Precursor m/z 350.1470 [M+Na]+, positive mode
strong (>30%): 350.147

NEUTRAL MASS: 327.1583
CANDIDATE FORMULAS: C13H22ClN7O (+1.0 ppm), C18H21N3O3 (-1.6 ppm), C9H23FN7O3P (-1.9 ppm), C13H21F4N3O2 (+2.4 ppm), C13H24F3N3OS (-4.4 ppm); 18 CHNOPSFCl formulas within 5 ppm
FORMULA: C18H21N3O3
INSTRUMENT: Orbitrap ID-X
COLLISION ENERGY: merged NCE 20/30/60
